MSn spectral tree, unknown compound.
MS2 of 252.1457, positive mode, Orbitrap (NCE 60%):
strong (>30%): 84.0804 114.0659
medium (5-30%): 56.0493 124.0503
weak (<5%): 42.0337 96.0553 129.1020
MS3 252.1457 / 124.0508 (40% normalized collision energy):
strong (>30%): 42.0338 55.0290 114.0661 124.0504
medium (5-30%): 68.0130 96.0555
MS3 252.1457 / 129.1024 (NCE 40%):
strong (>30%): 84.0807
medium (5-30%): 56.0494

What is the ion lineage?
C11H18N5O2+, minus C6H12N2O gives C5H6N3O+
C11H18N5O2+, minus C5H5N3O gives C6H13N2O+
1. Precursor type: [M+H]+
2. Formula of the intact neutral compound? C11H17N5O2
3. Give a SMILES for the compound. Cc1nc(CC(=O)N2CCCCC2C(N)=O)n[nH]1
